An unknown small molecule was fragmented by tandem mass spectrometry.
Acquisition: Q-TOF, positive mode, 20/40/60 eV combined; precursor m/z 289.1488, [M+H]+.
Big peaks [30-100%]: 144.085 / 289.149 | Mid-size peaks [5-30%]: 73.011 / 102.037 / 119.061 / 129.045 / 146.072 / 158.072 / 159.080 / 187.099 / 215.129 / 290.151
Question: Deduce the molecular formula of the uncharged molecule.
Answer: C15H20N4S
Question: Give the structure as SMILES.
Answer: CC1CN(Cc2nc(N)c3ccccc3n2)CC(C)S1
